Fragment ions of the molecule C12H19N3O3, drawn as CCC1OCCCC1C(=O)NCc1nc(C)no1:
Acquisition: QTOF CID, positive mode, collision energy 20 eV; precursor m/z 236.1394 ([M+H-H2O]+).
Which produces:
1) 95.049; 5 (C6H7O+)
2) 95.085; 69 (C7H11+)
3) 109.101; 9 (C8H13+)
4) 114.066; 5 (C4H8N3O+)
5) 123.080; 5 (C8H11O+)
6) 152.108; 40 (C9H14NO+)
7) 208.107; 7 (C10H14N3O2+)
8) 236.140; 100 (C12H18N3O2+)
